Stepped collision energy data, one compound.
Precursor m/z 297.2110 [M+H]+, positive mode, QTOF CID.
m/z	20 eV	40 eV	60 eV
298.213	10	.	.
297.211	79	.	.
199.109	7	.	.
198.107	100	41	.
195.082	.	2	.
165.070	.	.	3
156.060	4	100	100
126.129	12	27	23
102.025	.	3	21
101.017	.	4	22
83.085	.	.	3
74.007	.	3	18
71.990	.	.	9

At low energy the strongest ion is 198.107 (C9H16N3S+), but at high energy 156.060 (C6H10N3S+) outgrows it.
FRAGMENTS	198.107 C9H16N3S+, 156.060 C6H10N3S+, 126.129 C8H16N+, 101.017 C3H5N2S+
FORMULA	C15H28N4S
SMILES	s1nc(CC)nc1N(CCN1CCCCCC1)C(C)C
NAME	N-[2-(azepan-1-yl)ethyl]-3-ethyl-N-(propan-2-yl)-1,2,4-thiadiazol-5-amine
